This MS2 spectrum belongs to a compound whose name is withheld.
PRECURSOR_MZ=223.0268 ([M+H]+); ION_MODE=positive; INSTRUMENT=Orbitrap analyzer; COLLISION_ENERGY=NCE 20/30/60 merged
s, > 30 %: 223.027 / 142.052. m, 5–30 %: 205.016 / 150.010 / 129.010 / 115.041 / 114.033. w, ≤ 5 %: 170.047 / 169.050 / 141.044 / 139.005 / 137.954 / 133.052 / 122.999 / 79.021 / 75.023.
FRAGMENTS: 205.016 C10H6ClN2O+; 142.052 C9H6N2+
NEUTRAL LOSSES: H2O (water) to 205.016
FORMULA: C10H7ClN2O2
RDBE: 8
GROUPS: carboxylic acid; benzene ring; pyrazole; aryl chloride
SMILES: O=C(O)c1ccn(-c2cccc(Cl)c2)n1
